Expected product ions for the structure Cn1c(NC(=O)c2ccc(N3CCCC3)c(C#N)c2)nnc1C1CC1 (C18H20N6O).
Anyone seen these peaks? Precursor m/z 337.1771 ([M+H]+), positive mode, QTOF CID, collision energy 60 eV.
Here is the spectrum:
m/z       INTENSITY assignment
102.0344  0.25      C7H4N+
115.0551  0.10
116.0504  0.22
117.0704  0.08
127.0546  0.13      C10H7+
129.0454  0.74      C8H5N2+
131.0735  0.09
143.0671  0.20
144.0816  0.22      C10H10N+
145.0404  0.16      C8H5N2O+
154.0658  0.15      C11H8N+
155.0611  0.18      C10H7N2+
156.0688  0.20      C10H8N2+
157.0403  0.81      C9H5N2O+
169.0771  0.14      C11H9N2+
170.0843  0.12      C11H10N2+
171.0925  0.43      C11H11N2+
199.0875  1.00      C12H11N2O+
Ion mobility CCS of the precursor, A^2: 191.4
